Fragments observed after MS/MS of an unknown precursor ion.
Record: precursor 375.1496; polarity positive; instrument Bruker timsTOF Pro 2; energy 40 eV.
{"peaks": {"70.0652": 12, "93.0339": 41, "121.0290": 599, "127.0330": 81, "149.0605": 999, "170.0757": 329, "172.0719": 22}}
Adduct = [M+H]+
Formula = C18H22N4O3S
Smiles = CCOc1ccc(C(=O)NCC(=O)N2CCN(c3nccs3)CC2)cc1
Name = 4-ethoxy-N-{2-oxo-2-[4-(1,3-thiazol-2-yl)piperazin-1-yl]ethyl}benzamide
